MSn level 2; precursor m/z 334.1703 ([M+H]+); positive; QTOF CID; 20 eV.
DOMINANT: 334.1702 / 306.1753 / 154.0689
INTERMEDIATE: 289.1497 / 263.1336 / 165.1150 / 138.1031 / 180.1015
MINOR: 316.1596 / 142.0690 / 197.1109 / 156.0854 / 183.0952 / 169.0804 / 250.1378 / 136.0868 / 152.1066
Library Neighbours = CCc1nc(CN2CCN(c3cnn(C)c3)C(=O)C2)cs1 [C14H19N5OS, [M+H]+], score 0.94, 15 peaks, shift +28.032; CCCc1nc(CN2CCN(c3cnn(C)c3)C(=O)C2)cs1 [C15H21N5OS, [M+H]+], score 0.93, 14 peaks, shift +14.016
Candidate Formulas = C8H25ClFN9S (+1.2 ppm), C10H22F3N5O4 (+1.9 ppm), C16H23N5OS (+2.1 ppm), C15H27NO5S (+6.1 ppm), C18H24ClN3O (+6.7 ppm); 33 CHNOPSFCl formulas within 10 ppm
Formula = C16H23N5OS
Precursor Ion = C16H24N5OS+
Neutral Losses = H2O (water) to 316.1596, CO (carbon monoxide) to 306.1753, CH3NO (formamide (or NH3 + CO)) to 289.1497
Smiles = C(c1csc(CCCC)n1)N1CCN(c2cnn(C)c2)C(=O)C1
